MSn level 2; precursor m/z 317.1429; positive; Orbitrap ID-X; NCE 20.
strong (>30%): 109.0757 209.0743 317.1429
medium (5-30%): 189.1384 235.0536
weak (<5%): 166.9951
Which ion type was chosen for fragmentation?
[M+H]+
Possible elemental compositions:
C16H20N4OS (-0.5 ppm), C15H22ClFN2O2 (+0.8 ppm), C12H23ClF2N2O3 (-2.9 ppm), C13H21FN4O2S (-4.1 ppm), C9H17FN10S (+4.4 ppm); 23 CHNOPSFCl formulas within 5 ppm
Which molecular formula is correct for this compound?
C16H20N4OS
RDBE:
9
Connectivity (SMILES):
Cc1cccc(NC(=O)C2CCCN(Cc3cscn3)C2)n1
